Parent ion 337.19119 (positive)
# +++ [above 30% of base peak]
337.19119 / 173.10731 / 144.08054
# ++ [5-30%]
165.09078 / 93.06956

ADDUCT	[M+H]+
FORMULA	C21H24N2O2
PRECURSOR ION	C21H25N2O2+
RDBE	11
NP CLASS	Alkaloids / Tryptophan alkaloids / Iboga type
SMILES	CCC1=CC2CN3CCc4c([nH]c5ccccc45)C(C(=O)OC)(C2)C13
NAME	Catharanthine
MAIN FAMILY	Apocynaceae
INSTRUMENT	Orbitrap ID-X
COLLISION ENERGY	20% (normalized)
